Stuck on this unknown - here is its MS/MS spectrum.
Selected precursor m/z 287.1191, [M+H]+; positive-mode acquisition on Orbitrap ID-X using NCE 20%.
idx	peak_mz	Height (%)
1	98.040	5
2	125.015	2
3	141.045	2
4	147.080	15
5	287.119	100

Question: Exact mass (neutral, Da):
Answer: 286.1118
Question: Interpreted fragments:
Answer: 147.080 C10H11O+; 98.040 C5H5FN+
Question: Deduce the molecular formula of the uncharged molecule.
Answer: C16H15FN2O2
Question: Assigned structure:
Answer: N(C(=O)c1ccncc1F)C1CCc2ccccc2OC1
